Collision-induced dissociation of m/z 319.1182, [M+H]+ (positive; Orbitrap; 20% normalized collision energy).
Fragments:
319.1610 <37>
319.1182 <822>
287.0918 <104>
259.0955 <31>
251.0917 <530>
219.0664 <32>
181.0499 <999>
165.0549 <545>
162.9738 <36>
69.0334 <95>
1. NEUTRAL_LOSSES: CH4O (methanol) to 287.0918
2. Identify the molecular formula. C17H18O6
3. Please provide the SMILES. COC1=CC(=O)CC(C)C12Oc1cc(OC)cc(OC)c1C2=O
4. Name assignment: Dechlorogriseofulvin
5. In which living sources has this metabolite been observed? Penicillium griseofulvum, Penicillium spinulosum, Penicillium sclerotigenum and 4 more
